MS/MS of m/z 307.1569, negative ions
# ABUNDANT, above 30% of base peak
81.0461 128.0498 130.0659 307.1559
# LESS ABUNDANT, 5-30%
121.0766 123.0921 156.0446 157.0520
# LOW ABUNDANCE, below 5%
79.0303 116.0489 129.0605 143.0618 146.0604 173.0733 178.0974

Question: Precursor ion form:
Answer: [M-H]-
Question: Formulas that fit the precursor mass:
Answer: C18H20N4O (+1.5 ppm), C8H21FN10S (-4.4 ppm), C14H26ClFN2O2 (-8.1 ppm); 24 CHNOPSFCl formulas within 10 ppm
Question: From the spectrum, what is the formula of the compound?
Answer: C18H20N4O
Question: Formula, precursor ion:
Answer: C18H19N4O-
Question: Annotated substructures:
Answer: amide; benzene ring; indole; pyrrolidine; pyrazole
Question: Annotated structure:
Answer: Cn1cc(C2CCCN2C(=O)Cc2c[nH]c3ccccc23)cn1
Question: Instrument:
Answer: Bruker timsTOF Pro 2
Question: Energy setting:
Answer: 40 eV
Question: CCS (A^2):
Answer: 170.8
